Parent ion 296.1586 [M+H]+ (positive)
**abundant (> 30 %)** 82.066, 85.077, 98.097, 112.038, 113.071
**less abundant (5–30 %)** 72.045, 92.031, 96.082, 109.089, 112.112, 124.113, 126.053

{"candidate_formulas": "C12H20F3N3O2 (+1.9 ppm), C8H22N7O3P (-2.9 ppm), C17H23ClFN (+3.4 ppm); 16 CHNOPSFCl formulas within 10 ppm", "formula": "C12H20F3N3O2", "fragments": "113.071 C5H9N2O+, 112.038 C3H5F3N+, 98.097 C6H12N+, 85.077 C4H9N2+, 82.066 C5H8N+", "groups": "amide; lactam; tertiary amine; piperazine; trifluoromethyl", "smiles": "CC(C)CC1C(=O)NCCN1CC(=O)NCC(F)(F)F", "instrument": "Bruker timsTOF Pro 2", "collision_energy": "60 eV", "ccs": "167.2"}
